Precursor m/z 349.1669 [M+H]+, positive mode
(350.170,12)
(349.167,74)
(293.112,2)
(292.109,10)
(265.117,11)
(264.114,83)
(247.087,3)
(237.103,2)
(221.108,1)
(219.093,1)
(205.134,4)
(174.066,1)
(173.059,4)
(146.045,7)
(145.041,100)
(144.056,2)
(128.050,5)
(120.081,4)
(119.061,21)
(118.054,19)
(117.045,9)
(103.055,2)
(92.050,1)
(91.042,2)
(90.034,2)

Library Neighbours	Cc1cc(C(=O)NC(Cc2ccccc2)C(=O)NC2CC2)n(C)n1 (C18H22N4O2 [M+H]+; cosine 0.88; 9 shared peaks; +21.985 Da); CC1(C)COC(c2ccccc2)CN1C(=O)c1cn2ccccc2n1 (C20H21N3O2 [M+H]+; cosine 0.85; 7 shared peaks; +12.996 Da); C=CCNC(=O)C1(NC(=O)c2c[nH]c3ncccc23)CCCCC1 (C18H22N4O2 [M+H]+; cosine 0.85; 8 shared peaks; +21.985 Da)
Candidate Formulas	C14H26Cl2N6 (+0.1 ppm), C20H20N4O2 (+2.9 ppm), C17H24N4O2S (-6.8 ppm), C17H21F5N2 (-8.2 ppm); 60 CHNOPSFCl formulas within 10 ppm
Formula	C20H20N4O2
Groups	amide, benzene ring, pyridine
Smiles	O=C(NC(Cc1ccccc1)C(=O)NC1CC1)c1c[nH]c2ncccc12
Instrument	Bruker timsTOF Pro 2
Collision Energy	stepped 20/40/60 eV
Ccs	195.0
